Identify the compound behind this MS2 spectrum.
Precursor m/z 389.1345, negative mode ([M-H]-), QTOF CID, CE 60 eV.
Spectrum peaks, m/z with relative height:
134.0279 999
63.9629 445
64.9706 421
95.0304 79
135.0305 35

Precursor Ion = C20H22FN2O3S-
Fragments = 134.0279 C4H8NO2S-, 64.9706 HO2S-, 63.9629 O2S-
Formula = C20H23FN2O3S
Groups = amide, sulfonamide, benzene ring, pyrrolidine, aryl fluoride
Smiles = Cc1ccc(S(=O)(=O)N2CCCC2)cc1C(=O)NC(C)c1ccc(F)cc1
